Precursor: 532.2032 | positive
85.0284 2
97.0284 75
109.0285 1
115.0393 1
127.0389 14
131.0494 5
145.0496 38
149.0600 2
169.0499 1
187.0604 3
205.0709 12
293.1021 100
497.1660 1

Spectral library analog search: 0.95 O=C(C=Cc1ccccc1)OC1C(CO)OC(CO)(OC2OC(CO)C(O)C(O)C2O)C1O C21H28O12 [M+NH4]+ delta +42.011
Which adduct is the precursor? [M+NH4]+
Formulas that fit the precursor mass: C15H31ClF4N8OS2 (+1.3 ppm), C23H30O13 (+1.4 ppm), C16H27FN6O12 (+4.4 ppm); 230 CHNOPSFCl formulas within 5 ppm
Which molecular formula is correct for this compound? C23H30O13
What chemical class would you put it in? Cinnamic acid esters
Functional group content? ester, alcohol, glycoside, benzene ring
SMILES: CC(=O)OCC1OC(OC2(CO)OC(CO)C(OC(=O)C=Cc3ccccc3)C2O)C(O)C(O)C1O
Which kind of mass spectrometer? Orbitrap ID-X
Collision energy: NCE 20
